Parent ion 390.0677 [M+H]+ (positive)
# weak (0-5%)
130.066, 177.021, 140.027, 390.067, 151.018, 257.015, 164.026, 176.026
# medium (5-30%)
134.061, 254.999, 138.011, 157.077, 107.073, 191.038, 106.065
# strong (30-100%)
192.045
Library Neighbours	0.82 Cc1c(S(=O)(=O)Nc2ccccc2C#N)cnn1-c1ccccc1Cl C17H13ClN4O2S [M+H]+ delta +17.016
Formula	C18H16ClN3O3S
Fragments	254.999 C10H8ClN2O2S+; 191.038 C10H8ClN2+; 177.021 C9H6ClN2+; 157.077 C10H9N2+; 134.061 C8H8NO+; 107.073 C7H9N+; 106.065 C7H8N+
Smiles	Cc1c(S(=O)(=O)Nc2ccc3c(c2)COC3)cnn1-c1ccccc1Cl
Instrument	Bruker timsTOF Pro 2
Collision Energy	40 eV
Ccs	188.2
